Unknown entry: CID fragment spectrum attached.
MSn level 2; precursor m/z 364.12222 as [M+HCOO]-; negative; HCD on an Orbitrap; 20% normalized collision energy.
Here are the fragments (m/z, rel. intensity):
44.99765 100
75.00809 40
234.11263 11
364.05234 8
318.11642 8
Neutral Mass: 319.1242
Precursor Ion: C18H22NO5S-
Formula: C17H21NO3S
Groups: amide; alcohol; benzene ring; thiophene
Smiles: CC(C)c1ccc(OCC(=O)NCC(O)c2cccs2)cc1
